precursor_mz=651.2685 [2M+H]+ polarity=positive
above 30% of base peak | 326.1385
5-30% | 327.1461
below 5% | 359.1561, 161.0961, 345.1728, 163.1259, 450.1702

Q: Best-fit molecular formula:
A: C19H19NO4
Q: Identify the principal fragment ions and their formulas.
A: 326.1385 C19H20NO4+, 161.0961 C11H13O+
Q: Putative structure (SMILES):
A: COc1cc(NC(=O)C2CC2c2cccc(C)c2)ccc1C(=O)O
Q: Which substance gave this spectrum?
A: rac-2-methoxy-4-[(1R,2R)-2-(3-methylphenyl)cyclopropaneamido]benzoic acid
Q: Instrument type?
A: Bruker timsTOF Pro 2
Q: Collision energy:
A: 20 eV
Q: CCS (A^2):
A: 248.4
